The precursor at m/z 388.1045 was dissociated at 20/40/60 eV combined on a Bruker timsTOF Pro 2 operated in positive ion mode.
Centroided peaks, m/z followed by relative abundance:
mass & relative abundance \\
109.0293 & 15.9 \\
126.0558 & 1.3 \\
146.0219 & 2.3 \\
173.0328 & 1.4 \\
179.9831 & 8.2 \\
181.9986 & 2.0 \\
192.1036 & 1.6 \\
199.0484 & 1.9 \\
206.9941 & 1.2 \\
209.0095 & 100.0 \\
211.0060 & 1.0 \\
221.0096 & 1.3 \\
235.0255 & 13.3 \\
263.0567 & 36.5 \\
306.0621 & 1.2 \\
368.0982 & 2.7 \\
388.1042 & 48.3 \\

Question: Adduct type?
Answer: [M+H]+
Question: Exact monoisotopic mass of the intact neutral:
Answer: 387.0961
Question: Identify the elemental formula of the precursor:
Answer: C17H18ClF3N3O2+
Question: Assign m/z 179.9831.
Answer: C6H2ClF3N+
Question: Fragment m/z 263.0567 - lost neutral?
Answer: C6H7NO2
Question: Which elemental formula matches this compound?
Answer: C17H17ClF3N3O2
Question: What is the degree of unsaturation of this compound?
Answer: 9
Question: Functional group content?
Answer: amide, aniline nitrogen, pyridine, piperidine, furan, trifluoromethyl, aryl chloride
Question: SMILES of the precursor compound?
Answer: Cc1ccc(C(=O)NC2CCN(c3ncc(C(F)(F)F)cc3Cl)CC2)o1
